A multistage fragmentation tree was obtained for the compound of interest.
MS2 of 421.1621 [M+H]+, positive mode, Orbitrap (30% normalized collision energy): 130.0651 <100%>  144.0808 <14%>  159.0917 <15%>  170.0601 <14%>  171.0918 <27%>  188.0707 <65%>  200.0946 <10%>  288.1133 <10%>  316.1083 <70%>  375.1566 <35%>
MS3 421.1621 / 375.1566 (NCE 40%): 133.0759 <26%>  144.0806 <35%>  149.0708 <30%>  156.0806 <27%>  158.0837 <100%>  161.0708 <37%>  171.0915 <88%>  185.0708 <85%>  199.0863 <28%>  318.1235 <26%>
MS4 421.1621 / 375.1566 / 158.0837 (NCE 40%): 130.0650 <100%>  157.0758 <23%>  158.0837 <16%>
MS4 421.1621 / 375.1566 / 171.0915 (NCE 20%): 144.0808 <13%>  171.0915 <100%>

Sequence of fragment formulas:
C21H21N6O4+, minus CH2O2 gives C20H19N6O2+, minus C10H9N4O2 gives C10H10N2+
C21H21N6O4+, minus CH2O2 gives C20H19N6O2+, minus C9H8N4O2 gives C11H11N2+
{"formula": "C21H20N6O4", "smiles": "Cn1nnc(-c2ccc(OCC(=O)NC(Cc3c[nH]c4ccccc34)C(=O)O)cc2)n1"}
